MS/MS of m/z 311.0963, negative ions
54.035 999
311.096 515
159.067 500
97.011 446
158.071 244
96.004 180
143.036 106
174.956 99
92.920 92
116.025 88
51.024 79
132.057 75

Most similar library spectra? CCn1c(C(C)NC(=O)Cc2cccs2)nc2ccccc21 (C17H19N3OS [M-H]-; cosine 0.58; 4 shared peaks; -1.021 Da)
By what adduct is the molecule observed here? [M-H]-
Mass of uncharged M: 312.1045
State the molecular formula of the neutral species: C16H16N4OS
2D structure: c1(CC(=O)NCc2cc(-c3ccncc3)nn2C)cccs1
Instrument: Orbitrap ID-X, MSn scans merged into one pseudo-MS2
Energy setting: stepped or merged NCE 20/30/40/60
